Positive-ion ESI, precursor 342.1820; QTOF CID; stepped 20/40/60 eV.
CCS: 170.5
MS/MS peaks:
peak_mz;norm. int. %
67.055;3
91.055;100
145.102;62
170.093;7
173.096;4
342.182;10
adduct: [M+H]+
neutral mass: 341.1739
fragments: 173.096 C12H13O+, 170.093 C7H12N3O2+, 145.102 C11H13+, 91.055 C7H7+, 67.055 C5H7+
formula: C19H23N3O3
rdbe: 10
smiles: Cc1nnc(C2CN(C(=O)C3(Cc4ccccc4)CCC3)CCO2)o1
name: 4-(1-benzylcyclobutanecarbonyl)-2-(5-methyl-1,3,4-oxadiazol-2-yl)morpholine
